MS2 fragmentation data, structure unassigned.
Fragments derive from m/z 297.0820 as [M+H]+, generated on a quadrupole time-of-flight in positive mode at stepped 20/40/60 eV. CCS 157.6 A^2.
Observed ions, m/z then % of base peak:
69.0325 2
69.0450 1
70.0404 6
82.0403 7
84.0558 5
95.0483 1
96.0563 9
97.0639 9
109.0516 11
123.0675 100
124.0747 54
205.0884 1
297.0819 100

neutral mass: 296.0743
fragments: 84.0558 C3H6N3+; 82.0403 C3H4N3+; 70.0404 C2H4N3+
formula: C12H13FN4O2S
groups: aniline nitrogen; sulfonamide; benzene ring; aryl fluoride
smiles: c1c(C)ccc(F)c1S(=O)(=O)N1CCCn2ncnc21
